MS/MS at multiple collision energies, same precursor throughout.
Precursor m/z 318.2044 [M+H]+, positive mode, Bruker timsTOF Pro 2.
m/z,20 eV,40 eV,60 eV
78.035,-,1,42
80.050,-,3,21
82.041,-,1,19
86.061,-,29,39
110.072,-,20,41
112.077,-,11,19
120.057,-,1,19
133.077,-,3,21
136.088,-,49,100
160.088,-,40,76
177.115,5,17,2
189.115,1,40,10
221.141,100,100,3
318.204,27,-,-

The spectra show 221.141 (C11H17N4O+) as the strongest signal at low energy, with 136.088 (C7H10N3+) taking its place at high energy.
- What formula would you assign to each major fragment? 221.141 C11H17N4O+, 189.115 C10H13N4+, 177.115 C9H13N4+, 160.088 C9H10N3+, 136.088 C7H10N3+, 133.077 C8H9N2+, 120.057 C6H6N3+, 112.077 C6H10NO+
- Candidate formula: C15H23N7O
- Translate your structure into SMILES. CCn1ncnc1CN1CC(OC)CC1c1nc(C2CC2)n[nH]1
- Compound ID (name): 3-cyclopropyl-5-[(2S,4R)-1-[(1-ethyl-1H-1,2,4-triazol-5-yl)methyl]-4-methoxypyrrolidin-2-yl]-1H-1,2,4-triazole
